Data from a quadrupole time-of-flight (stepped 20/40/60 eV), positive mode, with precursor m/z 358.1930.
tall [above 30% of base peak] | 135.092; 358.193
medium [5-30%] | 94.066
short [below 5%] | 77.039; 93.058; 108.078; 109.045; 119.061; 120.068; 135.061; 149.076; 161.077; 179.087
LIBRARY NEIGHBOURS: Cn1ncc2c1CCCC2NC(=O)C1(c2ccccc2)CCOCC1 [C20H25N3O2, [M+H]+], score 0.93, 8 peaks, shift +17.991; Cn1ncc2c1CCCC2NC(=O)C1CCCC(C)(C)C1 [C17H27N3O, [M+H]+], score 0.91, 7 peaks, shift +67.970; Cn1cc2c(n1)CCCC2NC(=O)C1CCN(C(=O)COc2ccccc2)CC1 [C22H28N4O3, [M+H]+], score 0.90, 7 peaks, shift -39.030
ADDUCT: [M+H]+
FORMULA: C20H24FN3O2
SMILES: Cn1cc2c(n1)CCCC2NC(=O)C1(c2cccc(F)c2)CCOCC1
